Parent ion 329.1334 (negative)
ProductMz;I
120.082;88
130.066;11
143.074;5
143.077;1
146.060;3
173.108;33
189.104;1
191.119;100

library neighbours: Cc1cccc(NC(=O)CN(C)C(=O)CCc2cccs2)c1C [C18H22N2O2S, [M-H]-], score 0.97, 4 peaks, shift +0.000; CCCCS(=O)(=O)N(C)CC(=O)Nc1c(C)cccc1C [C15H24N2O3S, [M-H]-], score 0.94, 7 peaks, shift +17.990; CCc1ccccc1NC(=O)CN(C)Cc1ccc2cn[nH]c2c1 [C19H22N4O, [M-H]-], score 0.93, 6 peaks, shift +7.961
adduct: [M-H]-
formula: C18H22N2O2S
rdbe: 9
smiles: C(=O)(CN(C)C(=O)CCc1cccs1)Nc1c(C)cccc1C
instrument: Bruker timsTOF Pro 2
collision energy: 40 eV
ccs: 181.3
